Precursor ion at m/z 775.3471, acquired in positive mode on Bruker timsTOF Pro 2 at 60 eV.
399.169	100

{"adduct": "[2M+Na]+", "neutral_mass": "376.1787", "formula": "C23H24N2O3", "fragments": "399.169 C23H24N2NaO3+"}
